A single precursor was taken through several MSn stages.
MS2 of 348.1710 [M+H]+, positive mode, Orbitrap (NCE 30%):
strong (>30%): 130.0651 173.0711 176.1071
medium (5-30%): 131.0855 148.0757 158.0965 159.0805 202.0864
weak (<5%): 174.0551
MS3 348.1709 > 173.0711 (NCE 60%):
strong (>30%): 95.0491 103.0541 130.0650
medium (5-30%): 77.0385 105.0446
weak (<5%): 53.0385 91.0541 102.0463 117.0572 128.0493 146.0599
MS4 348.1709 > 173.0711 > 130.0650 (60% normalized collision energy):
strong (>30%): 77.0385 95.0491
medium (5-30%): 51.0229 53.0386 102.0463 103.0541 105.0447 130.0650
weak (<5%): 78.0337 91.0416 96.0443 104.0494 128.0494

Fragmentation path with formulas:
C21H22N3O2+ -(C11H13NO)-> C10H9N2O+ -(CHNO)-> C9H8N+
{"formula": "C21H21N3O2", "name": "N-[(1H-indol-7-yl)methyl]-3H-spiro[2-benzofuran-1,3'-pyrrolidine]-1'-carboxamide", "smiles": "O=C(NCc1cccc2cc[nH]c12)N1CCC2(C1)OCc1ccccc12"}
